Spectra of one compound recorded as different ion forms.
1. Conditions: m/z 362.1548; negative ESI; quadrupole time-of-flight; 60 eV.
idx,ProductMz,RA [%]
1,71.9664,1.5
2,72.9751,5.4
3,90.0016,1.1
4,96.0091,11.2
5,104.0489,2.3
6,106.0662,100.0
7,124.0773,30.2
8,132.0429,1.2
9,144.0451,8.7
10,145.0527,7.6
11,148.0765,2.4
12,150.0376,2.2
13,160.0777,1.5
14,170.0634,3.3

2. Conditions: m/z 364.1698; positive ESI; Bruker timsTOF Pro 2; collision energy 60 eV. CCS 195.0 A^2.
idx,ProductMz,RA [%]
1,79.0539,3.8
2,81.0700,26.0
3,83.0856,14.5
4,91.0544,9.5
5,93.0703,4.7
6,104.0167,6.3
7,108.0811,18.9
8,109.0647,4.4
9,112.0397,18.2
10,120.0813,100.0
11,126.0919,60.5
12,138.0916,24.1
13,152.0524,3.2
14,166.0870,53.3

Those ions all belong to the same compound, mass 363.1621 from 362.1548 as [M-H]-, 363.1625 from 364.1698 as [M+H]+.
What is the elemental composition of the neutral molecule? C18H25N3O3S. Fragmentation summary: from the [M+H]+ precursor, 166.0870 C9H12NO2+, 138.0916 C8H12NO+, 126.0919 C7H12NO+, 120.0813 C8H10N+, 81.0700 C6H9+. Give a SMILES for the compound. Cc1ccc(NC(=O)CSCC(=O)NC2CCCC(C(N)=O)C2)cc1.
